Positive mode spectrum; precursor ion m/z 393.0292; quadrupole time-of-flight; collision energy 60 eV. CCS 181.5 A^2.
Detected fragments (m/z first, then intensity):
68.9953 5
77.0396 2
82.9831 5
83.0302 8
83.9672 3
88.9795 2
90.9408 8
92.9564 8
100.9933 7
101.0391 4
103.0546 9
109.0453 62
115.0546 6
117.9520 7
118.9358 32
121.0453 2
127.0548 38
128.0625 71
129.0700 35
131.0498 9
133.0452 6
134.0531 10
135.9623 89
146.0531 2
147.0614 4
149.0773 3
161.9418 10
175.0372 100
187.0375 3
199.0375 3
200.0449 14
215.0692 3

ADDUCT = [M+H]+
NEUTRAL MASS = 392.0209
FORMULA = C15H12ClF3N2O3S
RDBE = 9
SMILES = O=C(NC1CC(c2cccc(OC(F)(F)F)c2)C1)c1snc(O)c1Cl
